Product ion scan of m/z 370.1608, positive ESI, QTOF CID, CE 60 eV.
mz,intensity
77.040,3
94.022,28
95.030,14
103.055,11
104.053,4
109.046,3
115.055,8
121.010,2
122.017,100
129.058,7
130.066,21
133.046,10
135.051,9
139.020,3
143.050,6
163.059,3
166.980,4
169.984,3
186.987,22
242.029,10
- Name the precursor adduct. [M+H]+
- From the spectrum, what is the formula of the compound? C17H24FN3O3S
- Annotation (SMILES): CCCN(C(=O)c1ccc(F)c(S(=O)(=O)NC2CC2)c1)C1CCNC1
